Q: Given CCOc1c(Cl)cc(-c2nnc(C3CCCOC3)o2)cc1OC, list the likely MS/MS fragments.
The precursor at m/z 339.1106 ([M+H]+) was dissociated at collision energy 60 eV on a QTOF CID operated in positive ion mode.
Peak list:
185.0017|100
168.9932|81
167.9854|75
157.0057|59
183.0085|58
184.0141|54
129.0110|43
140.9982|34
141.9827|27
139.9906|27
113.9878|19
